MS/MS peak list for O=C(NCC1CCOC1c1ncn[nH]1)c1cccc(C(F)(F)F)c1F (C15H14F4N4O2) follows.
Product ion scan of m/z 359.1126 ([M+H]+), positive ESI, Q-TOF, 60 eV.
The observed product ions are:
strong (>30%): 163.017 [C7H3F4+] 191.012 [C8H3F4O+]
medium (5-30%): 78.034 [C5H4N+] 95.061 122.072 134.072 [C7H8N3+]
weak (<5%): 82.040 [C3H4N3+] 83.049 [C5H7O+] 96.019 [C3H2N3O+] 107.048 120.056 124.087 [C6H10N3+]
Collision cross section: 178.3
